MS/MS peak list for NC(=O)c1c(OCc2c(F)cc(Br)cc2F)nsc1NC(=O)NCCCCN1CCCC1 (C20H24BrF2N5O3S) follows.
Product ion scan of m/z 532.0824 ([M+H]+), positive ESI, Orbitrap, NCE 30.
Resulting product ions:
Big peaks (over 30%): 169.1336 [C9H17N2O+],143.1542 [C8H19N2+],126.1276 [C8H16N+]
Mid-size peaks (5 to 30%): 72.0807 [C4H10N+]
Small peaks (up to 5%): 204.9462 [C7H4BrF2+],515.0557 [C20H22BrF2N4O3S+],84.0808 [C5H10N+]
